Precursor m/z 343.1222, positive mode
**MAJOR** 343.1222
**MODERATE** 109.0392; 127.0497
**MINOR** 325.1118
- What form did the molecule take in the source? [M+H]+
- Formula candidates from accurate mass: C17H18N4O2S (-0.4 ppm), C16H20ClFN2O3 (+0.8 ppm), C14H25ClFO4P (-4.0 ppm); 36 CHNOPSFCl formulas within 5 ppm
- Elemental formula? C17H18N4O2S
- What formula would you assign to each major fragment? 109.0392 C5H5N2O+
- SMILES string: CCCOc1ccc(-c2csc(NC(=O)c3ccn(C)n3)n2)cc1
- Which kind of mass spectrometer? Orbitrap ID-X
- Collision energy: NCE 20
